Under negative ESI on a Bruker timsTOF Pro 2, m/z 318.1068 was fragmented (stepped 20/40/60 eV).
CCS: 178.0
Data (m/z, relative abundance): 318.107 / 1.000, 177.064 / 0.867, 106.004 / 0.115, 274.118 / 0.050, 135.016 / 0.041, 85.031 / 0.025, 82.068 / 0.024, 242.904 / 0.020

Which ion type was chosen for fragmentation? [M-H]-
What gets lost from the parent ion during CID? CO2 (carbon dioxide) to 274.118
Elemental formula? C13H16F3N3O3
rdbe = 6
Translate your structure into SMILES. C(C)(C)n1ncc(C(=O)N2CCC(C(=O)O)C2)c1C(F)(F)F
